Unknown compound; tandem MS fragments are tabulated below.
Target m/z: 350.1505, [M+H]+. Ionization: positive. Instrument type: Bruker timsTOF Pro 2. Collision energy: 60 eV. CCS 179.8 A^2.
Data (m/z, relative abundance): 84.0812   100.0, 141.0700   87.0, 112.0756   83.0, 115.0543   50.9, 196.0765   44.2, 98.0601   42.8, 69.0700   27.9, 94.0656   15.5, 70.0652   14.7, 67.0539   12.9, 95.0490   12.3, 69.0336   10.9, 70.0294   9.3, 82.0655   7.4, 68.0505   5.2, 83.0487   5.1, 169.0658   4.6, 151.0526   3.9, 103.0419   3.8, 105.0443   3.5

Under [M+H]+, neutral M equals 350.1505 - 1.0073 = 349.1432 Da.
formula_candidates=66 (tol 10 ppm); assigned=C20H19N3O3; error=+1.7 ppm; rdbe=13
Top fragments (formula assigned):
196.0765 C13H10NO+, loss of C7H10N2O2
141.0700 C11H9+, loss of C9H11N3O3
112.0756 C6H10NO+, loss of C14H10N2O2
98.0601 C5H8NO+, loss of C15H12N2O2
94.0656 C6H8N+, loss of C14H12N2O3
84.0812 C5H10N+, loss of C15H10N2O3; tetrahydropyridinium (piperidine type)
69.0700 C5H9+, loss of C15H11N3O3
We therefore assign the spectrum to CC1(c2nc(-c3cccc(Oc4ccccc4)c3)no2)CCC(=O)NC1, a compound of formula C20H19N3O3.
